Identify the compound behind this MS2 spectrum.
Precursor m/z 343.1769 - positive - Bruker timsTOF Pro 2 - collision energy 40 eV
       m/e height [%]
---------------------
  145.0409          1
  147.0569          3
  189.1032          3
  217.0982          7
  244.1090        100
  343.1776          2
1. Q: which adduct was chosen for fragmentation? [M+H]+
2. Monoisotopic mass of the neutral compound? 342.1692
3. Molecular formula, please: C18H22N4O3
4. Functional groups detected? amide, alcohol, pyridine, piperidine, pyrrolidine, imidazole
5. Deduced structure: O=C(c1ccc2cncn2c1)N1CCCC(O)(C(=O)N2CCCC2)C1
6. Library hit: 1-{imidazo[1,5-a]pyridine-6-carbonyl}-3-(pyrrolidine-1-carbonyl)piperidin-3-ol
